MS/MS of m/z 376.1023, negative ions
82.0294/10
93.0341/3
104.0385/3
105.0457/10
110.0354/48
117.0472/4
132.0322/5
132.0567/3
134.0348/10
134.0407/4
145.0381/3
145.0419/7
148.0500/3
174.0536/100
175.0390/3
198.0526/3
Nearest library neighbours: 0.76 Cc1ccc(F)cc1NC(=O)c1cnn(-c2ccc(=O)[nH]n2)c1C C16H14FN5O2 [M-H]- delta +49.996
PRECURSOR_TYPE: [M-H]-
Which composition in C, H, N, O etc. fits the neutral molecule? C17H14F3N5O2
Degree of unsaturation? 12
Structural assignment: Cc1ccc(NC(=O)c2cnn(-c3ccc(=O)[nH]n3)c2C)cc1C(F)(F)F
Instrument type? Bruker timsTOF Pro 2
CE: 60 eV
CCS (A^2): 197.6
